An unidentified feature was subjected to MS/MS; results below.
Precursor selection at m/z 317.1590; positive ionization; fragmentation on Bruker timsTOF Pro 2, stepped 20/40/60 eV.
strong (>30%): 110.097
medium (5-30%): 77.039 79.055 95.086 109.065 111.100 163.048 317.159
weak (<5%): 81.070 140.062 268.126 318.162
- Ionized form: [M+H]+
- MolecularFormula: C14H19F3N4O
- Which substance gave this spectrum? N-{[1-methyl-4-(trifluoromethyl)-1H-pyrazol-5-yl]methyl}-2-azaspiro[3.4]octane-1-carboxamide
- Molecular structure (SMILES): Cn1ncc(C(F)(F)F)c1CNC(=O)C1NCC12CCCC2
